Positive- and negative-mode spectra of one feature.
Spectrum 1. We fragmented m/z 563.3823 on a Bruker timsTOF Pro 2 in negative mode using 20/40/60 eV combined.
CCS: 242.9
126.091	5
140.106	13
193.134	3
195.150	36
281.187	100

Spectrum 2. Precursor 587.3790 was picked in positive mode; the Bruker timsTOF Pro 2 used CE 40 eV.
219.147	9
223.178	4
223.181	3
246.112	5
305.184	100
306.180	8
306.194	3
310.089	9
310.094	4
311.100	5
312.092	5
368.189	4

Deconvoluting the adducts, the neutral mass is 282.1948 from 563.3823 as [2M-H]-, 282.1949 from 587.3790 as [2M+Na]+.
- So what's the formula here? C15H26N2O3
- Which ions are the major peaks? from the [2M-H]- precursor, 281.187 C15H25N2O3-; 195.150 C11H19N2O-; 193.134 C11H17N2O-; 140.106 C8H14NO-; 126.091 C7H12NO-
- What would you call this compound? 3-[4-(3-cyclobutylpropanoyl)piperazin-1-yl]butanoic acid
- Please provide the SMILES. C1CN(C(=O)CCC2CCC2)CCN1C(C)CC(=O)O
